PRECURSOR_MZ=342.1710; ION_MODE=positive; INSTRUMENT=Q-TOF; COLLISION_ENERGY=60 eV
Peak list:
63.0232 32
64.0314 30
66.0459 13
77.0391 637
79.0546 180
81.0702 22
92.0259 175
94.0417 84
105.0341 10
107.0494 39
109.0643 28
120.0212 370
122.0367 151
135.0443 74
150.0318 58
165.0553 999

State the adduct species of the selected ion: [M+H]+
Chemical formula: C20H23NO4
Please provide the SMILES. COc1cc(CNCC2CCOC2c2ccccc2)cc2c1OCO2
Name: [(7-methoxy-1,3-dioxaindan-5-yl)methyl]({[(2S,3R)-2-phenyloxolan-3-yl]methyl})amine
